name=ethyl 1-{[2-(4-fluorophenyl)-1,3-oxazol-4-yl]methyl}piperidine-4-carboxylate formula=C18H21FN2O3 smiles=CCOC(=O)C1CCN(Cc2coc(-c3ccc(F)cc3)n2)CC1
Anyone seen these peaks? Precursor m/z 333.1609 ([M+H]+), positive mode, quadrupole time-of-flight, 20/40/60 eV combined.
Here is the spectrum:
75.023 27 C6H3+
101.039 225
121.045 999
148.056 180 C9H7FN+
170.118 23 C9H16NO2+
176.051 223 C10H7FNO+
287.120 73 C16H16FN2O2+
333.162 629 C18H22FN2O3+
